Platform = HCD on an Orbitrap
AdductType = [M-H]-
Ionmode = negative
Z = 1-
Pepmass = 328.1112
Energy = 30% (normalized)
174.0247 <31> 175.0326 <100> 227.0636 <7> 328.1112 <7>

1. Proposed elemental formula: C17H19N3O2S
2. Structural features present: amide; methoxy; benzene ring; imidazole; thiazole
3. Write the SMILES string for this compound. COCCNC(=O)CCc1csc2nc(-c3ccccc3)cn12
